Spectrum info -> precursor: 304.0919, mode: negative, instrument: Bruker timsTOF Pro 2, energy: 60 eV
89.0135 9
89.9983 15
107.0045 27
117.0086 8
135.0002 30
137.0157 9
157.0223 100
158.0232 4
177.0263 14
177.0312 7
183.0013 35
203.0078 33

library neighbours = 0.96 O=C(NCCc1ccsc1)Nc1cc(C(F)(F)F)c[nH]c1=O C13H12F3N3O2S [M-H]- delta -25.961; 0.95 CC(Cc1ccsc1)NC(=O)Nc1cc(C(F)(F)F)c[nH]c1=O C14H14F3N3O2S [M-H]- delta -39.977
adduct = [M-H]-
formula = C12H14F3N3O3
precursor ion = C12H13F3N3O3-
smiles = O=C(Nc1cc(C(F)(F)F)c[nH]c1=O)NC1CCOCC1
